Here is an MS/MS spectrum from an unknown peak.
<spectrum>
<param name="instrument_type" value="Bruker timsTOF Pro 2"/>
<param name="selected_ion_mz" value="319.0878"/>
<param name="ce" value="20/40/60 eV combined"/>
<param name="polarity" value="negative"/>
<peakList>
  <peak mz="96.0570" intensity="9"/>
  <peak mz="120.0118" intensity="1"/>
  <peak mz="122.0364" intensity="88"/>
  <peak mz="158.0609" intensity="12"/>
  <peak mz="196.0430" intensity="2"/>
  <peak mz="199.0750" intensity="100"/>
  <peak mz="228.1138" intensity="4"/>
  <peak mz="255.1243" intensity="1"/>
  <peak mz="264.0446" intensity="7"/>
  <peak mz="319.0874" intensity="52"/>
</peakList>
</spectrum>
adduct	[M-H]-
formula	C14H16N4O3S
smiles	Cc1c[nH]nc1NC(=O)c1cccc(S(=O)(=O)NC2CC2)c1
